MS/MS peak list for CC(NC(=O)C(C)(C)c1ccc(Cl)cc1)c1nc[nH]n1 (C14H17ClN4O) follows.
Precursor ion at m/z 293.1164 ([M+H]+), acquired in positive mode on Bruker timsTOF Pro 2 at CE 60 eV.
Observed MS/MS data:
mz_array = [89.0389, 96.0559, 98.9999, 125.0158, 153.0474]
intensity_array = [9, 8, 3, 100, 5]
annotation = ["", "C4H6N3+", "", "C7H6Cl+", "C9H10Cl+"]
CCS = 170.6
